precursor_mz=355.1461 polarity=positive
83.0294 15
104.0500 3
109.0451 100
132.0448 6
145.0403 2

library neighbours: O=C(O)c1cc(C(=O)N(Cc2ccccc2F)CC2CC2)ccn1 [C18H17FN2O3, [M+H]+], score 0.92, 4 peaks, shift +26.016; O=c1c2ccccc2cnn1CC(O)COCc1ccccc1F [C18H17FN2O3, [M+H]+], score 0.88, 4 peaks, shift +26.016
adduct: [M+H]+
formula: C20H19FN2O3
precursor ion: C20H20FN2O3+
fragments: 132.0448 C8H6NO+; 109.0451 C7H6F+; 104.0500 C7H6N+
smiles: CCN(Cc1ccccc1F)C(=O)c1cccc(N2C(=O)CCC2=O)c1
instrument: Bruker timsTOF Pro 2
collision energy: 60 eV
ccs: 182.9
